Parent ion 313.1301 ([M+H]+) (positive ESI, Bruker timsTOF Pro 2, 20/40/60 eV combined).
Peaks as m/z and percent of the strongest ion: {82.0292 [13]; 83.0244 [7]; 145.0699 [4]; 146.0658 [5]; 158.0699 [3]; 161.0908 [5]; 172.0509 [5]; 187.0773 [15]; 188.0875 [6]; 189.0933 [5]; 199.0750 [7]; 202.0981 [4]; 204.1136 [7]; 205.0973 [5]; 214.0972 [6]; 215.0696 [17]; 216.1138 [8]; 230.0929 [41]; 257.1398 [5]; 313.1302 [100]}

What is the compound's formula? C16H16N4O3
Translate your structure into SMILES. c1c(-c2cccc(OC)c2)nn(C)c1NC(=O)c1cc(C)no1
